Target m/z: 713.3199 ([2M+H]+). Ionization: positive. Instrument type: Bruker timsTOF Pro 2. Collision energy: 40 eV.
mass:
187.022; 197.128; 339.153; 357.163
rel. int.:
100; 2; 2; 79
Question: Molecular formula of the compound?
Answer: C20H24N2O2S
Question: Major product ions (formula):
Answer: 357.163 C20H25N2O2S+; 187.022 C11H7OS+
Question: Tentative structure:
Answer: CC(C)(C)C1NC(=O)CCC1NC(=O)c1ccc(-c2ccccc2)s1
Question: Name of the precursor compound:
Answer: N-[(2S,3R)-2-tert-butyl-6-oxopiperidin-3-yl]-5-phenylthiophene-2-carboxamide
